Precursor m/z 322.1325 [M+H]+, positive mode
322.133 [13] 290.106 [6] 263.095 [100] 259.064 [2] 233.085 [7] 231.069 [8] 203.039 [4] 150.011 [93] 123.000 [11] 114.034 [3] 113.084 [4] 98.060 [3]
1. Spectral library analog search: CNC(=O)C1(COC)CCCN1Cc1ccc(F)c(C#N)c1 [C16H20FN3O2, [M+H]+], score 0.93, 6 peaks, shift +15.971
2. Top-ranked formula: C16H20ClN3O2
3. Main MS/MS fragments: 290.106 C15H17ClN3O+, 263.095 C14H16ClN2O+, 233.085 C13H14ClN2+, 231.069 C13H12ClN2+, 203.039 C11H8ClN2+, 150.011 C8H5ClN+, 123.000 C7H4Cl+, 113.084 C6H11NO+
4. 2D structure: CNC(=O)C1(COC)CCCN1Cc1ccc(Cl)cc1C#N
5. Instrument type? Bruker timsTOF Pro 2
6. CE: stepped 20/40/60 eV
7. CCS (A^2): 174.6
